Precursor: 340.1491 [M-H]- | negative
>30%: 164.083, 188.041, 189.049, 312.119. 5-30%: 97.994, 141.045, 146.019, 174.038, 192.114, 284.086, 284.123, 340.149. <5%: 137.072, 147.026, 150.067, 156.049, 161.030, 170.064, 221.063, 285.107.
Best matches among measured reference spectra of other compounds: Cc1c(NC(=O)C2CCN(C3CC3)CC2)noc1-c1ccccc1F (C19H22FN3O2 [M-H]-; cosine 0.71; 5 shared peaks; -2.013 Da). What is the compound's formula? C19H23N3OS. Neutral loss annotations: C2H4 (ethylene) to 312.119. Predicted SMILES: O=C(Nc1nc(Cc2ccccc2)cs1)C1CCN(C2CC2)CC1. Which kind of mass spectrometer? Bruker timsTOF Pro 2. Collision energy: 40 eV. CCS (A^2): 195.8.
